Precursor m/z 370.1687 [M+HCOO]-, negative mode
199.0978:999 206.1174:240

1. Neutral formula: C18H20FN5
2. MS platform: Orbitrap ID-X
3. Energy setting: NCE 30%
